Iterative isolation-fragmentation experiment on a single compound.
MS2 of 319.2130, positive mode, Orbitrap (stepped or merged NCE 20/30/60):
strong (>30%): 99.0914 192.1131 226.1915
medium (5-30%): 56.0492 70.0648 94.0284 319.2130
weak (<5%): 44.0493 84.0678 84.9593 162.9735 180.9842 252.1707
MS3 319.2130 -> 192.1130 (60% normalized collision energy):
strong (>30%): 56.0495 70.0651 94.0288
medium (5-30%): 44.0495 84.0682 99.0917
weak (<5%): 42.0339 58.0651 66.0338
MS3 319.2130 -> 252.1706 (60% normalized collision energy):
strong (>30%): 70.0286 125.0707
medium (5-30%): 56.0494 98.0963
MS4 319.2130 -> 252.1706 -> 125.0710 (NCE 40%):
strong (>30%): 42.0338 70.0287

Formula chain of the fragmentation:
C17H27N4O2+ -(C7H13NO)-> C10H14N3O+
C17H27N4O2+ -(C4H5N)-> C13H22N3O2+ -(C7H13NO)-> C6H9N2O+
Q: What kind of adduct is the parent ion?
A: [M+H]+
Q: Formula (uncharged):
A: C17H26N4O2
Q: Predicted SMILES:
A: CC1CCCCN1C(=O)CN1CCN(C(=O)c2ccc[nH]2)CC1
